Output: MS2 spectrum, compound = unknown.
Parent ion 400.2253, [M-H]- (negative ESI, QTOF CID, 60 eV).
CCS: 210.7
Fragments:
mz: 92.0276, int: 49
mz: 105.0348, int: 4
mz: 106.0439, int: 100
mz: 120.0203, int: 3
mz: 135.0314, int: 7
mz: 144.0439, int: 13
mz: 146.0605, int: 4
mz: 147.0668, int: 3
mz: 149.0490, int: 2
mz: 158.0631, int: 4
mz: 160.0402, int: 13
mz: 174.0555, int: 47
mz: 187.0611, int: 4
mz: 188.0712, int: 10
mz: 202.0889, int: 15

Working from [M-H]-: M = 400.2253 + 1.0073 = 401.2326 Da.
Mass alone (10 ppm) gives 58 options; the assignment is C22H31N3O4, error +2.8 ppm, RDBE 9.
Fragment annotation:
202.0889 C12H12NO2-, loss of C10H18N2O2
188.0712 C11H10NO2-, loss of C11H20N2O2
174.0555 C10H8NO2-, loss of C12H22N2O2
160.0402 C9H6NO2-, loss of C13H24N2O2
105.0348 C7H5O-, loss of C15H25N3O3
These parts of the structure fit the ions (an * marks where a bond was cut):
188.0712 *Oc1ccc(C(=O)NC2(*)CCC2)cc1
So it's CC1CCCC(C)N1C(=O)COc1ccc(C(=O)NC2(CC(N)=O)CCC2)cc1, which fits C22H31N3O4.
